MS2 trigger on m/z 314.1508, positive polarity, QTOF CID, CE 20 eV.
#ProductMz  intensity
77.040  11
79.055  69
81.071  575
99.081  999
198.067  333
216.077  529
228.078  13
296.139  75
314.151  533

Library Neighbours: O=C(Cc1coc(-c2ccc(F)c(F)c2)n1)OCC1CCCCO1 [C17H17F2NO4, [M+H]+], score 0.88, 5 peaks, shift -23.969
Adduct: [M+H]+
Formula: C17H19N3O3
Groups: amide; benzene ring
Smiles: O=C(Nc1ccccc1OCC1CCCCO1)c1cnccn1
Name: N-{2-[(oxan-2-yl)methoxy]phenyl}pyrazine-2-carboxamide
